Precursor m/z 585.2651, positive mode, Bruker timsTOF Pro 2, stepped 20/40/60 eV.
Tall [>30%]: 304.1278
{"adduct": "[2M+Na]+", "formula": "C13H19N3O4", "fragments": "304.1278 C13H19N3NaO4+"}
